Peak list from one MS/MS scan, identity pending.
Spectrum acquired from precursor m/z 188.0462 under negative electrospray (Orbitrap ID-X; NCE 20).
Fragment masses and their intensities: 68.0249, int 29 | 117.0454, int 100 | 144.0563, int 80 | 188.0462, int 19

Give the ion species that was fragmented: [M-H]-
What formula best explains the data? C9H7N3O2
Compound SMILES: O=C(O)c1cccc(-n2cncn2)c1
